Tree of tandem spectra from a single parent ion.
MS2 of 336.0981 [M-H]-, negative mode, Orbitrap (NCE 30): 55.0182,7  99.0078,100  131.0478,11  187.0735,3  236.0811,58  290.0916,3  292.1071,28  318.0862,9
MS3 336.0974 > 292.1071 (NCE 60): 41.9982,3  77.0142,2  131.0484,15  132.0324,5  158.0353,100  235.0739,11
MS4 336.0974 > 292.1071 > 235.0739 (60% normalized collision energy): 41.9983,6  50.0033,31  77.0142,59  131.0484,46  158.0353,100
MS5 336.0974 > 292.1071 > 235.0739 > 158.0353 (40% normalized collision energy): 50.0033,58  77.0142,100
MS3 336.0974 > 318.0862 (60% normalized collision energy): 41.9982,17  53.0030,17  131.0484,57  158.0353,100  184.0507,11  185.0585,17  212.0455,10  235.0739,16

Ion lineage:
C18H14N3O4- -(CO2)-> C17H14N3O2- -(C3H5O)-> C14H9N3O- -(C6H5)-> C8H4N3O-
C18H14N3O4- -(H2O)-> C18H12N3O3-
Which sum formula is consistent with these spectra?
C18H15N3O4
Enter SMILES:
O=C(O)CCC(=O)Nc1ccc2c(cnn2C(=O)c2ccccc2)c1
